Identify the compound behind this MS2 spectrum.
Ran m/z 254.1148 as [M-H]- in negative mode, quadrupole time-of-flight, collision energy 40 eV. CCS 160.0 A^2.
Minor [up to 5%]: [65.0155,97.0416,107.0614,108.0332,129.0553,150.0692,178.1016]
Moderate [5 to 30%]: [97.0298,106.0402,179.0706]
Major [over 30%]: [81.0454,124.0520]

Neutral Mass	255.1219
Formula	C11H17N3O4
Groups	carboxylic acid, amide, methoxy, pyrazole
Smiles	O(C)CC(C)(CC(=O)O)NC(=O)c1cc(C)[nH]n1
